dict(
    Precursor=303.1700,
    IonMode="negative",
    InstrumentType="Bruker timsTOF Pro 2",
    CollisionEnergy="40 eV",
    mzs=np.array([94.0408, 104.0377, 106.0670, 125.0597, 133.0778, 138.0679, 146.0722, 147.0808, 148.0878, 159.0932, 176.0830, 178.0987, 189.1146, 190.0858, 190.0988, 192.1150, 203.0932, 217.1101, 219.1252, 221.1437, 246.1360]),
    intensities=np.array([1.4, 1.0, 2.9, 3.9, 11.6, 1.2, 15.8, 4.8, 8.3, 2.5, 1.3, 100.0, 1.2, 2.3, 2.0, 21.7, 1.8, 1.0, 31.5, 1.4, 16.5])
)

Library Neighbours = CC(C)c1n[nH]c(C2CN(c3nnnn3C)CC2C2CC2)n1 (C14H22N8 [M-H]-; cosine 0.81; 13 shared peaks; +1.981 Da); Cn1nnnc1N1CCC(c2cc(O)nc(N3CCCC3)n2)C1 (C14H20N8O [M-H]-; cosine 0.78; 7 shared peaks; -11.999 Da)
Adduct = [M-H]-
Neutral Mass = 304.1760
Formula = C13H20N8O
Fragments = 219.1252 C11H15N4O-, 192.1150 C10H14N3O-, 178.0987 C9H12N3O-
Smiles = O(C)Cc1n[nH]c(C2CN(c3nnnn3C)CC2C2CC2)n1
